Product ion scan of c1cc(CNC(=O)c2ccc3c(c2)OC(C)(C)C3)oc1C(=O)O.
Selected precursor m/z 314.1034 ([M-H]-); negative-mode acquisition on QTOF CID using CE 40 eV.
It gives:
147.082,15[C10H11O-] 189.092,17[C12H13O2-] 190.088,49[C11H12NO2-] 214.088,100[C13H12NO2-] 226.124,9[C15H16NO-] 240.067,29[C14H10NO3-] 242.119,10[C15H16NO2-] 270.114,11[C16H16NO3-]
CCS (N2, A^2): 192.5
